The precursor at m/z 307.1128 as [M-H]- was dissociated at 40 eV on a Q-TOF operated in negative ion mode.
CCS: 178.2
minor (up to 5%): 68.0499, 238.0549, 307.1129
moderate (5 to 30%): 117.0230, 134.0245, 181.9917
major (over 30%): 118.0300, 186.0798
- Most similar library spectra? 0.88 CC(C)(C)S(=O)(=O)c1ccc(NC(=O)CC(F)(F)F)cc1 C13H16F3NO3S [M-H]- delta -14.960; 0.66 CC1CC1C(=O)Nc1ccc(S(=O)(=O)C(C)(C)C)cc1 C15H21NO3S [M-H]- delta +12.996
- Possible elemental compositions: C8H20N8OS2 (-0.2 ppm), C15H20N2O3S (+2.0 ppm), C16H13FN6 (+4.9 ppm), C10H20F4N2O2S (+6.2 ppm); 42 CHNOPSFCl formulas within 10 ppm
- Give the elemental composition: C15H20N2O3S
- Assign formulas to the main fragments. 186.0798 C11H10N2O-; 181.9917 C7H4NO3S-; 118.0300 C7H4NO-; 117.0230 C7H3NO-
- Annotation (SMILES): CC(C)(C#N)C(=O)Nc1ccc(S(=O)(=O)C(C)(C)C)cc1
- What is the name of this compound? 2-cyano-2,2-dimethyl-N-[4-(2-methylpropane-2-sulfonyl)phenyl]acetamide
